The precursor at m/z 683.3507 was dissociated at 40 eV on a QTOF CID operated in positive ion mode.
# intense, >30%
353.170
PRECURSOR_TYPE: [2M+Na]+
Molecular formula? C16H22N6O2
